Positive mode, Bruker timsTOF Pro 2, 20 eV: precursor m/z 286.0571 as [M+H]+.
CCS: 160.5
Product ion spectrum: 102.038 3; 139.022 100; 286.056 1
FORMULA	C12H15NO3S2
SMILES	Cc1cc(C(=O)NC2(C(=O)O)CCSC2)sc1C
NAME	3-(4,5-dimethylthiophene-2-amido)thiolane-3-carboxylic acid
